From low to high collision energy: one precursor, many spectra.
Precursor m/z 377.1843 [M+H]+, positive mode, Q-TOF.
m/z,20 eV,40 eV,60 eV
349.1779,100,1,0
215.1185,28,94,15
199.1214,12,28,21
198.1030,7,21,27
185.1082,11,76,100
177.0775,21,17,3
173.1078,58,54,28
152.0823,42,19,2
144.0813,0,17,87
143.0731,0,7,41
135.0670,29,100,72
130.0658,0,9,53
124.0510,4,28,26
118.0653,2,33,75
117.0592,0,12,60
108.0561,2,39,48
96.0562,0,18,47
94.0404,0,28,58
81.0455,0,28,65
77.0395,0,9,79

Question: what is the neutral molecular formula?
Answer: C19H20N8O
Question: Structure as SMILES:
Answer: O1CCN(c2nccn3nnnc23)C(c2c(C)nn(-c3ccccc3)c2C)C1
